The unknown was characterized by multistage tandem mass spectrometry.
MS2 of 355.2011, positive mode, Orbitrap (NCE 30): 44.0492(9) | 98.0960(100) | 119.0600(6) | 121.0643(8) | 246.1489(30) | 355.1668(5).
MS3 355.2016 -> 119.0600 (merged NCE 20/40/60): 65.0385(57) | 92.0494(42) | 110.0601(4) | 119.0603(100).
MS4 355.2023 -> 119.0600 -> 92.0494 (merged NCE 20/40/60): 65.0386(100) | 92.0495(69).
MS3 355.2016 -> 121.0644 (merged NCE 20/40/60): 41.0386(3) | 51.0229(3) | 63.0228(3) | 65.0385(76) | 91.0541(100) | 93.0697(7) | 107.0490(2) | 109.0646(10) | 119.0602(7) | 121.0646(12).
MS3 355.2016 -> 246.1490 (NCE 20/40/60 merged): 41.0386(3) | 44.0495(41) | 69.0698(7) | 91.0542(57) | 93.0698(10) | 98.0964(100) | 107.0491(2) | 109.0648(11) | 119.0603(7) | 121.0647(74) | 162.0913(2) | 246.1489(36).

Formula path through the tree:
C21H27N2O3+ -(C13H18N2O2)-> C8H9O+
C21H27N2O3+ -(C6H7NO)-> C15H20NO2+
Adduct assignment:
[M+H]+
Elemental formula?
C21H26N2O3
What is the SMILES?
COc1ccccc1CC(=O)N1CCCC(COc2cccc(C)n2)C1
